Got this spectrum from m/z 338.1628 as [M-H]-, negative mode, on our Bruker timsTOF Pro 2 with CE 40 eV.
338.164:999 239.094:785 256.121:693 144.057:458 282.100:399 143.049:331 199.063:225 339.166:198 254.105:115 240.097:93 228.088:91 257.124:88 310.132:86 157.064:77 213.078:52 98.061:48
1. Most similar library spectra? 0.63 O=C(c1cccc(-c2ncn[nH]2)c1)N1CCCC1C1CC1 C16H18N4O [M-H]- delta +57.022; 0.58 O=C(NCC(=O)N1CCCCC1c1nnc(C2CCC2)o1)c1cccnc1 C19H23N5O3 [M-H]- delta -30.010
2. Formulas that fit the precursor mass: C18H21N5O2 (+1.6 ppm), C15H27F2NO3S (+6.2 ppm), C15H25N5O2S (-8.3 ppm); 33 CHNOPSFCl formulas within 10 ppm
3. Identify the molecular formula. C18H21N5O2
4. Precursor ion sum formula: C18H20N5O2-
5. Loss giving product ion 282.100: C4H8
6. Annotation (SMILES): CC1CC1C(=O)NC1CCN(C(=O)c2ccc(-c3ncn[nH]3)cc2)C1
